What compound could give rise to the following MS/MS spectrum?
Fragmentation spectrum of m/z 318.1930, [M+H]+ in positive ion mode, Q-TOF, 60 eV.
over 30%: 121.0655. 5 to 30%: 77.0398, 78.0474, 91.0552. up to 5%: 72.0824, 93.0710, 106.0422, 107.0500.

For [M+H]+ the neutral molecule weighs 318.1930 - 1.0073 = 317.1857.
Accurate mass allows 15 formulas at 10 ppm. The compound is C16H23N5O2 (+1.7 ppm, 8 rings plus double bonds).
Proposed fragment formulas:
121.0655 C8H9O+, loss of C8H15N5O; methoxybenzyl
91.0552 C7H7+, loss of C9H17N5O2; benzyl/tropylium
78.0474 C6H6+, loss of C10H18N5O2
77.0398 C6H5+, loss of C10H19N5O2; phenyl
72.0824 C4H10N+, loss of C12H14N4O2
Give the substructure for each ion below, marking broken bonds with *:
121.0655 *Cc1ccc(OC)cc1
91.0552 *Cc1ccc(*)cc1
78.0474 *c1ccc(*)cc1
77.0398 *c1ccc(*)cc1
Answer: C16H23N5O2, COc1ccc(CNC(=O)Nc2ccn(CCN(C)C)n2)cc1
